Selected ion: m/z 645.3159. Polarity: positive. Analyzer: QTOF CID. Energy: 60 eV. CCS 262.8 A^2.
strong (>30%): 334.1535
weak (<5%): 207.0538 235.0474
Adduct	[2M+Na]+
Neutral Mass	311.1634
Formula	C18H21N3O2
Groups	amide, benzene ring, pyridine
Smiles	c12ccccc1nc(C(=O)NCC(=O)NC1CCCCC1)cc2
